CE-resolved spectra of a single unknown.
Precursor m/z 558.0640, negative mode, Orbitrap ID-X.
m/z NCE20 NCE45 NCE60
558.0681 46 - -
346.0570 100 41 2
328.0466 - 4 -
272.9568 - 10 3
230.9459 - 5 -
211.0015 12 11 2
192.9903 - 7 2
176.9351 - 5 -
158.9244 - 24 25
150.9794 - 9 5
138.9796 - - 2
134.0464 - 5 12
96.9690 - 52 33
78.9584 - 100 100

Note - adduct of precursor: [M-H]-. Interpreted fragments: 211.0015 C5H8O7P-; 96.9690 H2O4P-; 78.9584 O3P-. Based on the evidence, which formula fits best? C15H23N5O14P2. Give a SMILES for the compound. Nc1ncnc2c1ncn2C1OC(COP(=O)(O)OP(=O)(O)OCC(O)C(O)C(O)C=O)C(O)C1O. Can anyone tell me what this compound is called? Adenosine 5'-diphosphoribose. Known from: Phaseolus vulgaris.
